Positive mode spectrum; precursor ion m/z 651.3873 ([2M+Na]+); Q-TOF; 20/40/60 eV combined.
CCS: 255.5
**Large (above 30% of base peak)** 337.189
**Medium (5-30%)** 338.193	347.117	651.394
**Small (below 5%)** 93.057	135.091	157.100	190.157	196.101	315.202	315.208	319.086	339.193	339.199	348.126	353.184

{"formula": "C19H26N2O2", "name": "N-methyl-6-oxo-N-(2-phenylcyclohexyl)piperidine-2-carboxamide", "smiles": "CN(C(=O)C1CCCC(=O)N1)C1CCCCC1c1ccccc1"}
